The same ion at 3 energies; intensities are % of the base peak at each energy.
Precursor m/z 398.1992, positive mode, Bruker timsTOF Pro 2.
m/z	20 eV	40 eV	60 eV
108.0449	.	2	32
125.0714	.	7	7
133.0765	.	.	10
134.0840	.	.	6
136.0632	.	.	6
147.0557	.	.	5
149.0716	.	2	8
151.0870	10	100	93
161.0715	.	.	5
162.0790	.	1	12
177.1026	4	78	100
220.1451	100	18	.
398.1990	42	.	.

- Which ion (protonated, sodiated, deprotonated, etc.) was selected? [M+H]+
- What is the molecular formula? C21H24FN5O2
- Which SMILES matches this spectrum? COc1ccnc(N2CCN(C(C)c3nc(-c4ccc(F)c(C)c4)no3)CC2)c1
